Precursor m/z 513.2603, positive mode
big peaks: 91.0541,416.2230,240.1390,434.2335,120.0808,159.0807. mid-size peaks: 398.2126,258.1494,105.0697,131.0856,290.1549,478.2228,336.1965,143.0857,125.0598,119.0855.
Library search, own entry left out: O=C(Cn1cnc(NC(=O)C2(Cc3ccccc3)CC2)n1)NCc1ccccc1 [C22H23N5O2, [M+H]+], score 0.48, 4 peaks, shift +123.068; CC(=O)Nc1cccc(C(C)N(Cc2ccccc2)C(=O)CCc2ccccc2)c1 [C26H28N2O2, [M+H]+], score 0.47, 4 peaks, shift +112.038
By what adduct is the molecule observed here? [M+NH4]+
How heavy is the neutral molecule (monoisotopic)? 495.2257
Possible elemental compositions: C22H39Cl2N3O5 (-0.4 ppm), C28H33NO7 (+1.6 ppm), C20H34F5NO7 (+1.9 ppm); 106 CHNOPSFCl formulas within 5 ppm
Formula: C28H33NO7
How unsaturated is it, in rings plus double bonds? 13
Which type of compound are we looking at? Alkaloids and derivatives / Cytochalasans
Structure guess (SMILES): CC1CC=CC2C3OC3(C)C(C)C3C(Cc4ccccc4)NC(=O)C23OC(=O)OC=CC(C)(O)C1=O
Documented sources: Mariannaea elegans, Aspergillus flavipes, Aspergillus clavatus, Rosellinia necatrix, among others
Which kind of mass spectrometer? Orbitrap ID-X
Which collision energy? merged NCE 15/20/60
